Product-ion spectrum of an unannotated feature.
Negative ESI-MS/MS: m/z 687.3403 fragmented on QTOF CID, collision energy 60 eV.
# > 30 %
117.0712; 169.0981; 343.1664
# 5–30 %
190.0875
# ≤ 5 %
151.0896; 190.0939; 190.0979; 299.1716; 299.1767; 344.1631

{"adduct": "[2M-H]-", "formula": "C19H24N2O4", "smiles": "N1(C(=O)CN2CCCCCC2=O)CC(C(=O)O)C(c2ccccc2)C1"}
